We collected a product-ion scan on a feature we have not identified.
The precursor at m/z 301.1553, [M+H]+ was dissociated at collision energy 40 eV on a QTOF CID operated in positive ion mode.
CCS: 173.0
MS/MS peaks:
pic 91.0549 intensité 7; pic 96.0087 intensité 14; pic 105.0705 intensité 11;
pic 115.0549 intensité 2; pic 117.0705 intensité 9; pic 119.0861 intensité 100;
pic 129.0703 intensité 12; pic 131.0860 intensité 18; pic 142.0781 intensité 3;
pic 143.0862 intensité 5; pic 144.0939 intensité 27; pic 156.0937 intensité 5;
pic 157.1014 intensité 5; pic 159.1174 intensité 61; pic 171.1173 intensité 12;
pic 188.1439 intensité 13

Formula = C17H20N2O3
Smiles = Cc1ccc(C)c(C2CCCN2Cc2nc(C(=O)O)co2)c1
